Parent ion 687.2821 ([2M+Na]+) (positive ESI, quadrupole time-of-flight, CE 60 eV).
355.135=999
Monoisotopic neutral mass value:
332.1460
What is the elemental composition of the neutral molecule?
C14H19F3N4O2
Which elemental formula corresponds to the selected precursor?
C28H38F6N8NaO4+
What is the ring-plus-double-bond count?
6
